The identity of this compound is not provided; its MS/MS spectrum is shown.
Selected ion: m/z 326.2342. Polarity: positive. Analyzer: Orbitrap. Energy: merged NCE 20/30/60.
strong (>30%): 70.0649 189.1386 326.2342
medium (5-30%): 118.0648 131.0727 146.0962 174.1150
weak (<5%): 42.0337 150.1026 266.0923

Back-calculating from [M+H]+, 326.2342 - 1.0073 yields a neutral mass of 325.2269 Da.
Formula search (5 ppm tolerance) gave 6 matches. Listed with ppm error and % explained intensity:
C19H27N5 +0.9 ppm, 99%
C16H28FN5O -2.7 ppm, 99%
C18H32ClN3 -4.8 ppm, 23%
C18H31NO4 +5.0 ppm, 22%
Coverage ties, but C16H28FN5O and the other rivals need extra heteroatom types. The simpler C19H27N5 is right (+0.9 ppm; RDBE 9).
Key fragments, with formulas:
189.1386 C12H17N2+, loss of C7H11N3
174.1150 C11H14N2+, loss of C8H14N3
146.0962 C10H12N+, loss of C9H16N4
131.0727 C9H9N+, loss of C10H19N4
118.0648 C8H8N+, loss of C11H20N4
70.0649 C4H8N+, loss of C15H20N4
42.0337 C2H4N+, loss of C17H24N4
For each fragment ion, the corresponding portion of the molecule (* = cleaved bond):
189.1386 *CN1CCN(c2ccccc2C)CC1
174.1150 *N1CCN(c2ccccc2C)CC1
Output: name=Dapiprazole; formula=C19H27N5; smiles=Cc1ccccc1N1CCN(CCc2nnc3n2CCCC3)CC1
Chemical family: Piperazines
